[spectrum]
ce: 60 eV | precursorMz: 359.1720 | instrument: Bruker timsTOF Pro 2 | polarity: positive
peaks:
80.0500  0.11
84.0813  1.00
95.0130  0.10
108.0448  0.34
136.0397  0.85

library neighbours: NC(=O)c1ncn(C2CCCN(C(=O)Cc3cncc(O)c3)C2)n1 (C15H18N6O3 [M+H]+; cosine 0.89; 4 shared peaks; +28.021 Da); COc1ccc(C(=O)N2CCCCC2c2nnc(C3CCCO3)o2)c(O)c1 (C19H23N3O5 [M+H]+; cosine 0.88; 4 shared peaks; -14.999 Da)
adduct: [M+H]+
formula: C18H22N4O4
fragments: 136.0397 C7H6NO2+, 108.0448 C6H6NO+, 84.0813 C5H10N+, 80.0500 C5H6N+
smiles: Cc1nc(O)ccc1C(=O)N1CCCCC1c1nnc(C2CCCO2)o1
